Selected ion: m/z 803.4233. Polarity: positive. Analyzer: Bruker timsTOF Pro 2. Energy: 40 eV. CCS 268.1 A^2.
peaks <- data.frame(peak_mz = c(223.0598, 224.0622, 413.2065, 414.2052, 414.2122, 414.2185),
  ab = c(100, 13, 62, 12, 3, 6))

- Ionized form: [2M+Na]+
- Calc. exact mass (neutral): 390.2168
- From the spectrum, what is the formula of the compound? C22H26N6O
- For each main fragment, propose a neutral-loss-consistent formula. 413.2065 C22H26N6NaO+; 223.0598 C10H8N4NaO+
- What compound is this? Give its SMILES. c1ccc(Cn2nccc2NC(=O)N2Cc3ccccc3N(C)CC2CC)nc1
